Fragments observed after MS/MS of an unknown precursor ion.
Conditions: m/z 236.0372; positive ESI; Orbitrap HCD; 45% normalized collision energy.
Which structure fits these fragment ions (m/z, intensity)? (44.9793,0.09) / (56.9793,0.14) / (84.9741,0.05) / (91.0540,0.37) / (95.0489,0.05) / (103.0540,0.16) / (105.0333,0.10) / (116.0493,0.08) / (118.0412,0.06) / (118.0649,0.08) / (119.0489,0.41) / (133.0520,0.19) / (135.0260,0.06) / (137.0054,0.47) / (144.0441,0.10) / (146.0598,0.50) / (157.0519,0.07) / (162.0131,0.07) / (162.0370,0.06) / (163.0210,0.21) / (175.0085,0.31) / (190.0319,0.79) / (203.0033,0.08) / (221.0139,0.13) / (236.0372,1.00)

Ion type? [M+H]+. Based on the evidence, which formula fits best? C11H9NO3S. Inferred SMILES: COc1ccccc1-c1nc(C(=O)O)cs1.
